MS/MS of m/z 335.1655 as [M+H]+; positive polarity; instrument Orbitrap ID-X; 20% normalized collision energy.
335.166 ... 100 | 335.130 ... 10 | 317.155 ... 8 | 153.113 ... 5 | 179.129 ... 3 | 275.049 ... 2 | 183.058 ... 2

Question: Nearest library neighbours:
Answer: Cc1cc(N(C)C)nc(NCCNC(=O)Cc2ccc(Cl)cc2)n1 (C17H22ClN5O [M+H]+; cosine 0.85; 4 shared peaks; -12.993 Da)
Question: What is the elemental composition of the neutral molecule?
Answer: C15H22N6OS
Question: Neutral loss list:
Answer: H2O (water) to 317.155
Question: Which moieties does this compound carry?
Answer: amide, thiazole, pyrimidine
Question: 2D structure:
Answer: CCNc1cc(NCCNC(=O)c2sc(C)nc2C)nc(C)n1
